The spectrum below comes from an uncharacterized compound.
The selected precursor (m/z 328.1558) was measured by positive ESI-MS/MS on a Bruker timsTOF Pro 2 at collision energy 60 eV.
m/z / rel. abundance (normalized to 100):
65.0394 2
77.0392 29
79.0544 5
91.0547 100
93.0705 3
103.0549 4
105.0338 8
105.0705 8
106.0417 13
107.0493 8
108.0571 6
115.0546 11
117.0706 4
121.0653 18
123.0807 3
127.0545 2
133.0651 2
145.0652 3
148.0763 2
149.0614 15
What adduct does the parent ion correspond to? [M+H]+
Key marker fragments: 105.0338 = benzoyl; 91.0547 = benzyl/tropylium; 77.0392 = phenyl
Which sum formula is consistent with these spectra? C19H21NO4
Proposed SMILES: COc1cc(C(=O)NC2(CO)COc3ccccc3C2)ccc1C
